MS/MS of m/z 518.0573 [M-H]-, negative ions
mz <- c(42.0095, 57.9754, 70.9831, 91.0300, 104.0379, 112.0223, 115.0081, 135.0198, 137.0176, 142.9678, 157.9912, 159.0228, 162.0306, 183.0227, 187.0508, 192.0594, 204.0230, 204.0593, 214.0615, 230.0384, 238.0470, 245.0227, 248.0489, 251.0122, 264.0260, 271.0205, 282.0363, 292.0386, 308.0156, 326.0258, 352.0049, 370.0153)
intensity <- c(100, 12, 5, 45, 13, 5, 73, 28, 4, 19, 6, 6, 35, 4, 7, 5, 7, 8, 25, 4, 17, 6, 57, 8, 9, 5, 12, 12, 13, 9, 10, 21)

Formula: C16H21N7O7S3
Rdbe: 10
Name: Cefminox
Smiles: COC1(NC(=O)CSCC(N)C(=O)O)C(=O)N2C(C(=O)O)=C(CSc3nnnn3C)CSC21
Instrument: Orbitrap ID-X, MSn scans merged into one pseudo-MS2
Collision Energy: merged NCE 15/20/40/60
